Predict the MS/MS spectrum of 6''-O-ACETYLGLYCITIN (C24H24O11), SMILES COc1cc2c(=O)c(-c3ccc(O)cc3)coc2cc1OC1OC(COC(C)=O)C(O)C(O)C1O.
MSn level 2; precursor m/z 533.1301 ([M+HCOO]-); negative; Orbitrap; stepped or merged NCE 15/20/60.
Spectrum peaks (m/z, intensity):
533.128 4
487.123 83 C24H23O11-
283.060 100 C16H11O5-
282.053 32 C16H10O5-
268.037 49 C15H8O5-
267.029 38 C15H7O5-
240.042 12 C14H8O4-
239.035 28 C14H7O4-
223.040 4 C14H7O3-
211.040 3
44.998 4 CHO2-
